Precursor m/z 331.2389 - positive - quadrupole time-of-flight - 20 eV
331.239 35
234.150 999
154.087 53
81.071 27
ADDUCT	[M+H]+
NEUTRAL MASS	330.2307
FORMULA	C20H30N2O2
SMILES	O=C(NC1CC=CCC1)C1CCCCC1C(=O)NC1CC=CCC1
